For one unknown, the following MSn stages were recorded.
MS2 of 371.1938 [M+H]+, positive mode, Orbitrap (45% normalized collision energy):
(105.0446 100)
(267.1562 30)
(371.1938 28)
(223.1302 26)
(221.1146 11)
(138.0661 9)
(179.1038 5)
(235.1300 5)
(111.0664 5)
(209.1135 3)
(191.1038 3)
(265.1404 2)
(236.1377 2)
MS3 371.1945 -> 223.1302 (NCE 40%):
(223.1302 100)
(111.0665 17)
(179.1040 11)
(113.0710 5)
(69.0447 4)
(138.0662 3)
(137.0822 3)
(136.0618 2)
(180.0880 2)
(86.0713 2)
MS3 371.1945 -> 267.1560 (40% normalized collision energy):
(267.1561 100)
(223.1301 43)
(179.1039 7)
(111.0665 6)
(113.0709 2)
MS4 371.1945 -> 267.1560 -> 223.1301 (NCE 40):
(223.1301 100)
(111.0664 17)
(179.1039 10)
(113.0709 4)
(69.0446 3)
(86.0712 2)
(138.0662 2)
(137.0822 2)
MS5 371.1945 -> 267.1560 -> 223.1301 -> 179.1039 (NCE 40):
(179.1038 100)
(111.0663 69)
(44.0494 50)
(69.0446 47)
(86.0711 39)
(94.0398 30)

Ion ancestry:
C17H23N8O2+ -(C8H8N2O)-> C9H15N6O+
C17H23N8O2+ -(C6H4N2)-> C11H19N6O2+ -(C2H4O)-> C9H15N6O+ -(C2H4O)-> C7H11N6+
FORMULA	C17H22N8O2
SMILES	C(=NNc1nc(N2CCOCC2)nc(N2CCOCC2)n1)c1ccccn1
